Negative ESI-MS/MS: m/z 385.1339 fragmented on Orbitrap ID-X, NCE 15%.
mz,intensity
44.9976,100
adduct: [M+HCOO]-
formula: C18H20N4OS
smiles: Cn1cc(-c2ccc(CCNC(=O)NCc3ccccc3)s2)cn1
